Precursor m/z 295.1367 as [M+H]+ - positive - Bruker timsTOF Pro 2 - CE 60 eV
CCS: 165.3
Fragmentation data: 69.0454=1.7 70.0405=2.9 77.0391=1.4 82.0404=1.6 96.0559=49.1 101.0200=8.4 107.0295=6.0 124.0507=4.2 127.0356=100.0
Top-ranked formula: C14H16F2N4O. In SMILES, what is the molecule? c1ccc(F)c(CN(CC)C(=O)CCc2nnc[nH]2)c1F.
